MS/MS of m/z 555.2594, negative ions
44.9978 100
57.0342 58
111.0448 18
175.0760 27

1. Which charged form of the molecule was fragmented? [M+HCOO]-
2. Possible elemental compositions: C23H41ClF2N4O2S (+1.0 ppm), C30H38O7 (-1.1 ppm), C20H39ClF4N4O4 (+3.1 ppm), C25H42Cl2F2N2O2 (+4.0 ppm); 112 CHNOPSFCl formulas within 5 ppm
3. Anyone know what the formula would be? C30H38O7
4. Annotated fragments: 175.0760 C11H11O2-, 57.0342 C3H5O-, 44.9978 CHO2-
5. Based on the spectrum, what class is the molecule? Lipids and lipid-like molecules > Prenol lipids
6. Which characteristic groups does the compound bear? lactone; ketone; alcohol
7. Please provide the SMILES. OC12C=C(C(C)=O)C3(CC1CC1C(=C)C(=O)OC1CC2C)C(=O)OC1CC(C)C(CCC(C)=O)=CCC13
8. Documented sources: Xanthium strumarium, Xanthium pungens
9. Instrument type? Orbitrap ID-X
10. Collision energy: 60% (normalized)
